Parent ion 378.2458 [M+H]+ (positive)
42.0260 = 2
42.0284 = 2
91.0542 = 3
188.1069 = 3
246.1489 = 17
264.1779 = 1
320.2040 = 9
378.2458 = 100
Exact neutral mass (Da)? 377.2386
Formula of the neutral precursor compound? C21H35NO3Si
Precursor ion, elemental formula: C21H36NO3Si+
Which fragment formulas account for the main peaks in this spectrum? 320.2040 C18H30NO2Si+; 246.1489 C15H20NO2+; 188.1069 C12H14NO+
Write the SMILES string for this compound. C[Si](C)(OCC1C2OC(C)(C)OC2CN1Cc1ccccc1)C(C)(C)C
Instrument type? Orbitrap ID-X
Energy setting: NCE 20%
